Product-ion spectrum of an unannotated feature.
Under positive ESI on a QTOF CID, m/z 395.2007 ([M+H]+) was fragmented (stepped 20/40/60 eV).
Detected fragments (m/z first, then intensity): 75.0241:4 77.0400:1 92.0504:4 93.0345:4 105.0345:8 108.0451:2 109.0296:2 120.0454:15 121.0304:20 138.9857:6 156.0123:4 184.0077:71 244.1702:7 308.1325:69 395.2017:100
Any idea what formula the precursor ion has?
C20H31N2O4S+
m/z 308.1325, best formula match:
C16H22NO3S+
Anyone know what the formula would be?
C20H30N2O4S
Substructures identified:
amide, sulfonamide, benzene ring, morpholine
Please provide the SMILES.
CCCCC(NS(=O)(=O)c1ccc(C(=O)N2CCOCC2)cc1)C1CCC1
